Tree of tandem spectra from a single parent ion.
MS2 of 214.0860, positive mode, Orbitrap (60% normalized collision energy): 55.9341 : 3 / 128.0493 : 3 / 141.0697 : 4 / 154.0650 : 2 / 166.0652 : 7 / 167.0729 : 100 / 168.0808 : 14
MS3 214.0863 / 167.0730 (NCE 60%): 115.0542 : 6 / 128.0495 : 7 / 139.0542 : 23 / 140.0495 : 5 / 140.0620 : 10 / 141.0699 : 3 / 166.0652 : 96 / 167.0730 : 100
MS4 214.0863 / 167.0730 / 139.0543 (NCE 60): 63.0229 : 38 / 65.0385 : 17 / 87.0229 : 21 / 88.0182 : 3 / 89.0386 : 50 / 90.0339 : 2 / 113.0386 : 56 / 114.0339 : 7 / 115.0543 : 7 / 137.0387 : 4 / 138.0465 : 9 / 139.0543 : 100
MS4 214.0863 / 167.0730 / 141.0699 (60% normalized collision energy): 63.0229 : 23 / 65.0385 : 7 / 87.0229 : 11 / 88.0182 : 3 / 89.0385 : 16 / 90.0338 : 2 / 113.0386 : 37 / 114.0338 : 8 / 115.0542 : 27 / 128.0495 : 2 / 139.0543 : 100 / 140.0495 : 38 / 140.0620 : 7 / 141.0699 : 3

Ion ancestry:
C13H12NO2+, minus CH3O2 gives C12H9N+, minus CH2N gives C11H7+
C13H12NO2+, minus CH3O2 gives C12H9N+, minus CN gives C11H9+
ADDUCT: [M+H]+
FORMULA: C13H11NO2
SMILES: O=C(O)C1(c2nccc3ccccc23)CC1
